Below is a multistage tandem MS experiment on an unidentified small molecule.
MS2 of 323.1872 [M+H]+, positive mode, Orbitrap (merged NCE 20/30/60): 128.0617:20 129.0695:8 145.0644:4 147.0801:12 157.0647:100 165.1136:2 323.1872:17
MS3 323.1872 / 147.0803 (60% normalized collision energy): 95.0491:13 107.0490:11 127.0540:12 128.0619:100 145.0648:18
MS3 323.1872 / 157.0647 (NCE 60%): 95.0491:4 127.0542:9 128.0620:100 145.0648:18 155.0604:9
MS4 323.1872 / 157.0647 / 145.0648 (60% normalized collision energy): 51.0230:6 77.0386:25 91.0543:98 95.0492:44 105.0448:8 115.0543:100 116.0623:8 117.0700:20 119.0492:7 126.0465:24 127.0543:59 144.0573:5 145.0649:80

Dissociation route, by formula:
C19H23N4O+, minus C8H14N4 gives C11H9O+, minus C gives C10H9O+
- Which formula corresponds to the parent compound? C19H22N4O
- Putative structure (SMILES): C1(c2nncn2C)CCN(C(=O)c2ccc3c(c2)CCC=C3)CC1
